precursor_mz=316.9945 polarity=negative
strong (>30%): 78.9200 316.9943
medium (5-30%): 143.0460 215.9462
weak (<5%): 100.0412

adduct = [M-H]-
formula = C11H12BrFN2O3
diagnostic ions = 78.9200 = bromide
smiles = CONC(=O)CCNC(=O)c1cc(F)ccc1Br
instrument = Bruker timsTOF Pro 2
collision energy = 20/40/60 eV combined
ccs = 163.5
